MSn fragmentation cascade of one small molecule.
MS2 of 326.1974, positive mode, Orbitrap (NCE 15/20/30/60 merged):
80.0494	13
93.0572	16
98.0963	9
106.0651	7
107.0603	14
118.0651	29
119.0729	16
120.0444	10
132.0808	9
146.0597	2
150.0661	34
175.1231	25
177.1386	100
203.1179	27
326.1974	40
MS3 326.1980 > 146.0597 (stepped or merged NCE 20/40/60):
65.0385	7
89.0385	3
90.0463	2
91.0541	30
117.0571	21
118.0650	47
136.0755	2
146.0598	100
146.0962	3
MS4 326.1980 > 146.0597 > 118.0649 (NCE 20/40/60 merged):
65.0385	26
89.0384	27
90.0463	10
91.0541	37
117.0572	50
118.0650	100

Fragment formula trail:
C18H24N5O+ -(C9H16N4)-> C9H8NO+ -(CO)-> C8H8N+
ADDUCT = [M+H]+
FORMULA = C18H23N5O
SMILES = Cc1nccc(CNC(=O)N2CCCCCC2c2ccncc2)n1
NAME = N-[(2-methylpyrimidin-4-yl)methyl]-2-(pyridin-4-yl)azepane-1-carboxamide
